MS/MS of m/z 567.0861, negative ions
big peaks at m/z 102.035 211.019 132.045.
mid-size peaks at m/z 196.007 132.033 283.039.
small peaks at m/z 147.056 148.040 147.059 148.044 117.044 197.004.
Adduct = [2M-H]-
Neutral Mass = 284.0467
Formula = C11H12N2O5S
Fragments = 283.039 C11H11N2O5S-; 196.007 C8H6NO3S-; 132.045 C8H6NO-; 102.035 C7H4N-
Smiles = c1(OC)cc(C#N)ccc1S(=O)(=O)NC(C)C(=O)O
Name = (2S)-2-(4-cyano-2-methoxybenzenesulfonamido)propanoic acid
Instrument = Bruker timsTOF Pro 2
Collision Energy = 60 eV
Ccs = 215.8
